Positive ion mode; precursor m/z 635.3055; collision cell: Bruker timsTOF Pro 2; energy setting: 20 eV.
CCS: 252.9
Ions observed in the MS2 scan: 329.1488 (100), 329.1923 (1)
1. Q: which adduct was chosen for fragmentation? [2M+Na]+
2. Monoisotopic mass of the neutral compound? 306.1580
3. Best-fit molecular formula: C16H22N2O4
